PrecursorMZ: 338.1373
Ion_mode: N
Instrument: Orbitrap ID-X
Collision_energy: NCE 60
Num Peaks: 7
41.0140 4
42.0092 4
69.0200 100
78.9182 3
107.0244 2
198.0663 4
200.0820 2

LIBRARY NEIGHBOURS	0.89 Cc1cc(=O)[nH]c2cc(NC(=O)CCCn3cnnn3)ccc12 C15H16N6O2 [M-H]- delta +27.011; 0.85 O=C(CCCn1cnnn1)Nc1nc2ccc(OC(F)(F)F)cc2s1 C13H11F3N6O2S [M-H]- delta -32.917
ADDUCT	[M-H]-
FORMULA	C16H17N7O2
FRAGMENTS	198.0663 C11H8N3O-; 69.0200 CHN4-
SMILES	C(CCC(=O)Nc1cccc(C(=O)c2nccn2C)c1)n1cnnn1
